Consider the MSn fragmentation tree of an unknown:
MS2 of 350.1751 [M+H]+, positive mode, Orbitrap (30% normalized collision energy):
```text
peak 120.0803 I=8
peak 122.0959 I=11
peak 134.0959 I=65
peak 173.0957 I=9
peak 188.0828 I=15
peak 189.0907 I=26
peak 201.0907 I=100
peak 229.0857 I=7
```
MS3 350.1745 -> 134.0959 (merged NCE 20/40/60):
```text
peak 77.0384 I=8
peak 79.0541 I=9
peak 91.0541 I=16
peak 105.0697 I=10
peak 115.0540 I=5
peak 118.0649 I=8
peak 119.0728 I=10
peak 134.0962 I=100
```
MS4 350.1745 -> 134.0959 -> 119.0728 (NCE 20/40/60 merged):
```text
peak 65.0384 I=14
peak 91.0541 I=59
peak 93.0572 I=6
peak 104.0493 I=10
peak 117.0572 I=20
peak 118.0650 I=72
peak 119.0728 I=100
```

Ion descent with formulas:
C22H24NO3+ -(C13H12O3)-> C9H12N+ -(CH3)-> C8H9N+
1. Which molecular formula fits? C22H23NO3
2. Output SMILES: c1c(OCC(=O)Nc2cc(C)ccc2C)ccc2oc3c(c12)CCCC3
